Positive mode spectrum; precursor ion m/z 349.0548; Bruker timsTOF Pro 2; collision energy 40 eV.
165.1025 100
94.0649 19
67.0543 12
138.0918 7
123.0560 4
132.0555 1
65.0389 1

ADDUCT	[M+H]+
FORMULA	C16H17BrN2O2
SMILES	N#CC1(C(=O)N2CCOc3ccc(Br)cc3C2)CCCC1
